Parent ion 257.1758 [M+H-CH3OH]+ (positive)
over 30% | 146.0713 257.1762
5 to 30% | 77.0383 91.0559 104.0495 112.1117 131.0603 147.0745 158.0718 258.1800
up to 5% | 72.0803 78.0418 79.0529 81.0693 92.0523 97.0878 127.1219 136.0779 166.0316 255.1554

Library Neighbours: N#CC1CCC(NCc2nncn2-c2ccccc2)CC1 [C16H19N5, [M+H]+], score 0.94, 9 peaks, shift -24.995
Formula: C16H24N4O
Precursor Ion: C15H21N4+
Fragments: 146.0713 C8H8N3+, 112.1117 C7H14N+, 77.0383 C6H5+
Smiles: COC(CNCc1nncn1-c1ccccc1)CC(C)C
Instrument: Bruker timsTOF Pro 2
Collision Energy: stepped 20/40/60 eV
Ccs: 160.8
